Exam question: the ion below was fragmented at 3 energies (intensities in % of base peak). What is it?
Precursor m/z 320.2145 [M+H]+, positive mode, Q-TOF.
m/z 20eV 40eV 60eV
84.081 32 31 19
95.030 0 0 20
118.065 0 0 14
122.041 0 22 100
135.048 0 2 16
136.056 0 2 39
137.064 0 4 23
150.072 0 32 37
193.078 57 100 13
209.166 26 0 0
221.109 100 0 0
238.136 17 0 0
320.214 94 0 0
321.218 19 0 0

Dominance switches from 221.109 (C12H14FN2O+) to 122.041 (C7H5FN+) across the collision energy range.
fragments: 238.136 C12H17FN3O+, 221.109 C12H14FN2O+, 209.166 C12H21N2O+, 193.078 C10H10FN2O+, 150.072 C9H9FN+, 137.064 C8H8FN+, 136.056 C8H7FN+, 135.048 C8H6FN+
formula: C18H26FN3O
smiles: CCC1(CNC(=O)N2CCC(Nc3ccccc3F)CC2)CC1
